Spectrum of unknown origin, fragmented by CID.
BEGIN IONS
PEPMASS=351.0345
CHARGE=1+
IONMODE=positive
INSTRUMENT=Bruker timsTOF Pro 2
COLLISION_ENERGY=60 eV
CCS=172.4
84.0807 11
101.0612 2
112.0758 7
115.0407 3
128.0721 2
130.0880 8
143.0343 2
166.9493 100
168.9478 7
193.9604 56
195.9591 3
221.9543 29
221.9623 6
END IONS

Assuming [M+H]+, what neutral mass results? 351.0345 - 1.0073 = 350.0272 Da.
Elemental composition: C15H15BrN2O3, +1.8 ppm, RDBE 9.
Which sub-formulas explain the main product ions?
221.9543 C9H5BrNO+, loss of C6H11NO2
193.9604 C8H5BrN+, loss of C7H11NO3
130.0880 C6H12NO2+, loss of C9H4BrNO
112.0758 C6H10NO+, loss of C9H6BrNO2
84.0807 C5H10N+, loss of C10H6BrNO3; tetrahydropyridinium (piperidine type)
Fragment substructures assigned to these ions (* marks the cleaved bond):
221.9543 *C(=O)c1cc2ccc(Br)cc2[nH]1
193.9604 *c1cc2ccc(Br)cc2[nH]1
130.0880 *N1CCCC(C(=O)O)C1
84.0807 *C1CCCN(*)C1
The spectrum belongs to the C15H15BrN2O3 compound O=C(O)C1CCCN(C(=O)c2cc3ccc(Br)cc3[nH]2)C1.
